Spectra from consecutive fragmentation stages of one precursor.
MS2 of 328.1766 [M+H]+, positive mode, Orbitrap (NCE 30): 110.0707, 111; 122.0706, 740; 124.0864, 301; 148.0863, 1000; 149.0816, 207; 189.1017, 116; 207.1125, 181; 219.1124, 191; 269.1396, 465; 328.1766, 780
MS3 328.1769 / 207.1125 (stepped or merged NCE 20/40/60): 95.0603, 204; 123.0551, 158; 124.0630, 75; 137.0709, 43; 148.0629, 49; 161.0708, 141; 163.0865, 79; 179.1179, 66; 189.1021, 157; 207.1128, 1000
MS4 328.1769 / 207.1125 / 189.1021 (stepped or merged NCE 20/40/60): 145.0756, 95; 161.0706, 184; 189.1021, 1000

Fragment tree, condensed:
C17H22N5O2+, minus C6H7N3 gives C11H15N2O2+, minus H2O gives C11H13N2O+
What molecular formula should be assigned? C17H21N5O2. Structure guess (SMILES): Cc1ccc(N2CC(N(C)C(=O)c3noc4c3CCCC4)C2)nn1.
